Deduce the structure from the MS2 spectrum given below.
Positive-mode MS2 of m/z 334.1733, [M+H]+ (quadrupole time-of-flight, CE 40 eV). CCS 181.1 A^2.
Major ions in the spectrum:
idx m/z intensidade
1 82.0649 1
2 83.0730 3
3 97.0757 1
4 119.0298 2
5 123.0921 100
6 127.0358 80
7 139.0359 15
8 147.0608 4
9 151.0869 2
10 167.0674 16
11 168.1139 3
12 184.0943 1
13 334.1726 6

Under [M+H]+, neutral M equals 334.1733 - 1.0073 = 333.1660 Da.
Of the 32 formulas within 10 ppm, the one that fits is C18H21F2N3O (+2.3 ppm, RDBE 9).
Fragment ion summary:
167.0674 C10H9F2+, loss of C8H13N3O
147.0608 C10H8F+, loss of C8H14FN3O
139.0359 C8H5F2+, loss of C10H17N3O
127.0358 C7H5F2+, loss of C11H17N3O
123.0921 C7H11N2+, loss of C11H11F2NO
The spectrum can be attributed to N-{[1-(2,6-difluorophenyl)cyclopropyl]methyl}-2-(3,5-dimethyl-1H-pyrazol-4-yl)propanamide, C18H21F2N3O, Cc1n[nH]c(C)c1C(C)C(=O)NCC1(c2c(F)cccc2F)CC1.
